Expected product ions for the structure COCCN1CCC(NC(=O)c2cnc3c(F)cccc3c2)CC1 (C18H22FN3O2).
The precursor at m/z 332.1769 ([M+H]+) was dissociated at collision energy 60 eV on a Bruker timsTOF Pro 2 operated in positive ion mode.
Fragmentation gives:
    82.0654 ... 2 <C5H8N+>
    84.0812 ... 4 <C5H10N+>
    88.0760 ... 3 <C4H10NO+>
    98.0969 ... 3 <C6H12N+>
    99.0232 ... 3
    110.0970 ... 3 <C7H12N+>
    119.0299 ... 2
    126.0343 ... 21 <C9H4N+>
    142.1233 ... 4 <C8H16NO+>
    146.0408 ... 100 <C9H5FN+>
    154.0404 ... 7
    174.0359 ... 21 <C10H5FNO+>
Collision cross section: 182.6
